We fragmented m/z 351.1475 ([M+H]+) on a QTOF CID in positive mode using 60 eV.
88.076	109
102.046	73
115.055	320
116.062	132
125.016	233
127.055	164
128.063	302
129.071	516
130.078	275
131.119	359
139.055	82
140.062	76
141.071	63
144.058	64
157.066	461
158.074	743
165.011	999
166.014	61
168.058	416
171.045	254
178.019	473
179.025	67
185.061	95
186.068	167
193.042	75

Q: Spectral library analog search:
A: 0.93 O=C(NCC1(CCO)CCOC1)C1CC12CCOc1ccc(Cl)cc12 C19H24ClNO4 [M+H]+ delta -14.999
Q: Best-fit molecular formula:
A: C18H23ClN2O3
Q: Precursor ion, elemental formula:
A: C18H24ClN2O3+
Q: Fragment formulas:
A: 178.019 C10H7ClO+, 165.011 C9H6ClO+, 157.066 C11H9O+, 131.119 C6H15N2O+, 130.078 C10H10+, 129.071 C10H9+, 128.063 C10H8+, 115.055 C9H7+
Q: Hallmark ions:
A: 125.016 = chlorobenzyl
Q: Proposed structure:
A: N1(CCO)CCN(C(=O)C2CC23CCOc2ccc(Cl)cc23)CC1
